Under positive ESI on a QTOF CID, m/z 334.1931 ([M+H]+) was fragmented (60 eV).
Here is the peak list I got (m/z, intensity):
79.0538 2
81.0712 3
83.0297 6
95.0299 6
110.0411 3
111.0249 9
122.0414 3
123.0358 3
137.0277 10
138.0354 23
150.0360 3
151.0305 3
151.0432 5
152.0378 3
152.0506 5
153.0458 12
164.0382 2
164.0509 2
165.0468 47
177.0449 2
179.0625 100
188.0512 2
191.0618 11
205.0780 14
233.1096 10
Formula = C18H24FN3O2
Groups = amide, benzene ring, piperidine, aryl fluoride
Smiles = CC(C)(C)C(=O)NCC1CCCN(c2nc3ccc(F)cc3o2)C1
